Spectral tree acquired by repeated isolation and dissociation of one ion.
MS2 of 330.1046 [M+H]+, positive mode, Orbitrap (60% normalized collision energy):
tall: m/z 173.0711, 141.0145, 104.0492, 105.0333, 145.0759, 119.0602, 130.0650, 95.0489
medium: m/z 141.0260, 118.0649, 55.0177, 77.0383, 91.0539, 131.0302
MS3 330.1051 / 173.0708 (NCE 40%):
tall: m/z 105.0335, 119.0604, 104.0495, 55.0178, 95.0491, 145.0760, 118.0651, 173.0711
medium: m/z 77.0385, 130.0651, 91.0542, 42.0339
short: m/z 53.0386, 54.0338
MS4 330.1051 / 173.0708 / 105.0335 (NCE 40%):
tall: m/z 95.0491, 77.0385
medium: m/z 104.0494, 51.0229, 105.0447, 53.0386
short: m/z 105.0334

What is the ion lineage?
C17H14F2N3O2+, minus C7H5F2NO gives C10H9N2O+, minus C3H4N2 gives C7H5O+
{"formula": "C17H13F2N3O2", "smiles": "O=C(NCCc1nnc(-c2ccccc2)o1)c1ccc(F)c(F)c1"}
